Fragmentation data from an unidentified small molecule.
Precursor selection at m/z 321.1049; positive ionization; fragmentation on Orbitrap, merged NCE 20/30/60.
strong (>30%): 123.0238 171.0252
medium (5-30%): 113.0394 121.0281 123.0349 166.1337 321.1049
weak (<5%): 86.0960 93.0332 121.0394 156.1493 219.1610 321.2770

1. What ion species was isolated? [M+H]+
2. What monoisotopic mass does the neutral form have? 320.0972
3. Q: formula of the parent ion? C16H15F2N2O3+
4. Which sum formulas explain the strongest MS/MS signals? 171.0252 C8H5F2O2+, 123.0238 C7H4FO+, 121.0281 C7H5O2+
5. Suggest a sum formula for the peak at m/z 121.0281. C7H5O2+
6. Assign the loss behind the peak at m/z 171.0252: C8H10N2O
7. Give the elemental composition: C16H14F2N2O3
8. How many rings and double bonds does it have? 10
9. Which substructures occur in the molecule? amide, benzene ring, pyridine
10. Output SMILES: O=C(c1ccccc1OC(F)F)N1CC(C)Oc2ncccc21
